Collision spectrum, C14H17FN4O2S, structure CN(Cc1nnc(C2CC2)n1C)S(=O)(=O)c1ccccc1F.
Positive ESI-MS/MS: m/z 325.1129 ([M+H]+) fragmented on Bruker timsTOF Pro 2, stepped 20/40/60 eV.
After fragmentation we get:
325.1146(100) C14H18FN4O2S+; 136.0880(42); 151.0990(14); 122.0724(11); 95.0299(8) C6H4F+; 158.9921(8) C6H4FO2S+; 124.0881(6); 165.1146(4); 82.0658(4)
